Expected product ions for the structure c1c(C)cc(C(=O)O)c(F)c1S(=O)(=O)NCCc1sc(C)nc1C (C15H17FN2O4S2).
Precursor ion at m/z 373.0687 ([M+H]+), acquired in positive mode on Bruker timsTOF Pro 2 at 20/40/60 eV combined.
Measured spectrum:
[70.9955, 2]
[97.0453, 3]
[99.0267, 15]
[126.0377, 20]
[127.0454, 44]
[140.0532, 21]
[216.9968, 7]
[355.0584, 2]
[373.0696, 100]
CCS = 177.1
